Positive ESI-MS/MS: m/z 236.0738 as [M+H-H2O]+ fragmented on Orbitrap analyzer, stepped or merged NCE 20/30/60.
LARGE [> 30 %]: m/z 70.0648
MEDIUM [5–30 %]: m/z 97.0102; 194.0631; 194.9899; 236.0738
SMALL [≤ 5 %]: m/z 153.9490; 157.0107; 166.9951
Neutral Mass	253.0773
Formula	C12H15NO3S
Fragments	194.0631 C10H12NOS+; 97.0102 C5H5S+; 70.0648 C4H8N+
Diagnostic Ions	70.0648 = pyrrolinium (proline/pyrrolidine immonium)
Smiles	O=C(O)CC1CCCN1C(=O)Cc1ccsc1
